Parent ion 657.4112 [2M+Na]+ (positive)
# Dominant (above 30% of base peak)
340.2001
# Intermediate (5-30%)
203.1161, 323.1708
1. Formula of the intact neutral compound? C18H27N3O2
2. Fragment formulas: 340.2001 C18H27N3NaO2+; 203.1161 C10H16N2NaO+
3. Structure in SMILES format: C(=O)(CCNC(=O)C(C)(N)c1ccccc1)N1CCCC(C)C1
4. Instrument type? Bruker timsTOF Pro 2
5. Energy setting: 60 eV
6. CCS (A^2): 254.3
